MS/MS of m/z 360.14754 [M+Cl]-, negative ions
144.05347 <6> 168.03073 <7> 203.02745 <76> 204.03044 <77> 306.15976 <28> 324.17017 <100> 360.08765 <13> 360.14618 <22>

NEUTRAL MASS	325.1790
FORMULA	C19H23N3O2
FRAGMENTS	324.17017 C19H22N3O2-; 306.15976 C19H20N3O-
RDBE	10
GROUPS	amide; aniline nitrogen; benzene ring
SMILES	Nc1ccccc1NC(=O)CCCCCC(=O)Nc1ccccc1
INSTRUMENT	Orbitrap ID-X
COLLISION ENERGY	20% (normalized)
